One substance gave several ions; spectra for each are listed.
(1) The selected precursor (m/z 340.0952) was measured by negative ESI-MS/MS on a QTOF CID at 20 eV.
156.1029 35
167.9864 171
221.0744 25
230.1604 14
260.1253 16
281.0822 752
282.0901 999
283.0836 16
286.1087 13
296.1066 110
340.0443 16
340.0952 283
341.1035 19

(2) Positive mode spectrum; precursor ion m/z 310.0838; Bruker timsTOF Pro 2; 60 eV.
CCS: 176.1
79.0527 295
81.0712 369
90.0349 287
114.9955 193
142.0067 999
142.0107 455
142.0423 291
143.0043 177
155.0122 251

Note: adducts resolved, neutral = 341.1025 from 340.0952 as [M-H]-, 341.1027 from 310.0838 as [M+H-CH3OH]+.
Which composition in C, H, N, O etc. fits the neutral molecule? C16H20ClNO5
Which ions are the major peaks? from the [M+H-CH3OH]+ precursor, 142.0423 C7H9ClN+; 142.0067 C6H5ClNO+; 90.0349 C6H4N+; 81.0712 C6H9+; 79.0527 C6H7+
Predicted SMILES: O(C)C1(C(=O)Nc2ccc(OCC(=O)O)c(Cl)c2)CCCCC1
Q: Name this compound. 2-[2-chloro-4-(1-methoxycyclohexaneamido)phenoxy]acetic acid
